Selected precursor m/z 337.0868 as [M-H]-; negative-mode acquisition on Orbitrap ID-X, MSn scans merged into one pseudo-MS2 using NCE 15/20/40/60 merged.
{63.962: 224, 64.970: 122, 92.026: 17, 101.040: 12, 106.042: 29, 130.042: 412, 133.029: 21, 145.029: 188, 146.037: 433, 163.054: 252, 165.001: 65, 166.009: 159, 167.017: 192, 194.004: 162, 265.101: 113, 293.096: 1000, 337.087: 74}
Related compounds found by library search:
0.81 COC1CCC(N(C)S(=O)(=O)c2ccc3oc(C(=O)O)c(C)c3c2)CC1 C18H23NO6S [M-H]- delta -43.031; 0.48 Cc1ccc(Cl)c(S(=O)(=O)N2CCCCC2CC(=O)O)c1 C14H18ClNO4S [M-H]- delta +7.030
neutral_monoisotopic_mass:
338.0936
Formula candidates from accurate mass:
C15H15F5O3 (-0.2 ppm), C12H20Cl2F4N2 (+0.3 ppm), C15H18N2O5S (+1.3 ppm), C10H19ClN6O3S (+3.8 ppm), C8H21ClF2N6S2 (+4.5 ppm); 50 CHNOPSFCl formulas within 5 ppm
Which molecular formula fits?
C15H18N2O5S
Structure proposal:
Cc1c(C(=O)O)oc2ccc(S(=O)(=O)N3CCN(C)CC3)cc12
